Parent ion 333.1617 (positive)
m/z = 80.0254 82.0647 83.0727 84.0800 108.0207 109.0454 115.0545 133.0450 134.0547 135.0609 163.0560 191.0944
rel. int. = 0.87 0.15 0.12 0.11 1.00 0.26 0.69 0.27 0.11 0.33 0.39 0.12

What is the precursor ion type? [M+H]+
Write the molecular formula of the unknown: C18H21FN2O3
Peaks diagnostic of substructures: 109.0454 = fluorobenzyl; 84.0800 = tetrahydropyridinium (piperidine type)
Inferred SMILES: CNC1CCCN(C(=O)c2ccc(COc3ccc(F)cc3)o2)C1
What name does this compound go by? 1-{5-[(4-fluorophenoxy)methyl]furan-2-carbonyl}-N-methylpiperidin-3-amine
MS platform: Bruker timsTOF Pro 2
Energy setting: 60 eV
Collision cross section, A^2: 178.4
